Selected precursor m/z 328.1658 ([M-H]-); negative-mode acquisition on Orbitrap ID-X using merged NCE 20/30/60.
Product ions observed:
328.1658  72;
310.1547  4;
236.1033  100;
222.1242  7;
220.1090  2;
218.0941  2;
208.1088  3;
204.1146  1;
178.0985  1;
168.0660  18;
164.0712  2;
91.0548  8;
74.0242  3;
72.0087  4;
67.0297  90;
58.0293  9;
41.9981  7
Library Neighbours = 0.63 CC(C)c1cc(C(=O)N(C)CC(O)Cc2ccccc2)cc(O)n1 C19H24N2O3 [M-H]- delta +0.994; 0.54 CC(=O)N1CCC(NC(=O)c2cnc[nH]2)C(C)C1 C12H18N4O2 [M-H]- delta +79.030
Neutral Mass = 329.1739
Formula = C18H23N3O3
Rdbe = 9
Groups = amide; alcohol; benzene ring; imidazole
Smiles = O=C(COCc1ccccc1)NC1CC(Cn2ccnc2)CC1O
